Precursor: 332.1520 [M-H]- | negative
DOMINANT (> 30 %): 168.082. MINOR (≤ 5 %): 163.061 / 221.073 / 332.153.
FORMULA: C19H19N5O
FRAGMENTS: 168.082 C12H10N-
SMILES: Cc1nc(-c2ccccc2)ccc1C(=O)NCc1nnc2n1CCC2
INSTRUMENT: Bruker timsTOF Pro 2
COLLISION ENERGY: 40 eV
CCS: 190.5
